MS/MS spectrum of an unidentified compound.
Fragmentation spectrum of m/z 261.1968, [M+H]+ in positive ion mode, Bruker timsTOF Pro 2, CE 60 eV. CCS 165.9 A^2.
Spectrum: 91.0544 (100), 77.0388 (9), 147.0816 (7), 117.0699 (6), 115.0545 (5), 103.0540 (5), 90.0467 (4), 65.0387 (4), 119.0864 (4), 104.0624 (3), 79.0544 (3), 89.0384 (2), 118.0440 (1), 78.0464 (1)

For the [M+H]+ case the neutral comes to 261.1968 - 1.0073 = 260.1895 Da.
How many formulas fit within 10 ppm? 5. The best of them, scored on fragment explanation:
C13H25FN2O2 -1.9 ppm, 5%
C16H24N2O +2.5 ppm, 99%
C9H21FN8 +8.5 ppm, 10%
For C16H24N2O, m/z 147.0816 corresponds to C10H11O+; C9H21FN8 offers no such fragment.
In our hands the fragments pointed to C16H24N2O: +2.5 ppm, RDBE 6.
Going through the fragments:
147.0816 C10H11O+, loss of C6H14N2
117.0699 C9H9+, loss of C7H16N2O
115.0545 C9H7+, loss of C7H18N2O
91.0544 C7H7+, loss of C9H18N2O; benzyl/tropylium
77.0388 C6H5+, loss of C10H20N2O; phenyl
Here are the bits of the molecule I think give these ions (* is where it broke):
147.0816 *C(=O)c1ccc(CCC)cc1
117.0699 *c1ccc(CCC)cc1
91.0544 *Cc1ccc(*)cc1
77.0388 *c1ccc(*)cc1
These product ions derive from CCCc1ccc(C(=O)N2CCC(N)CC2C)cc1, molecular formula C16H24N2O.
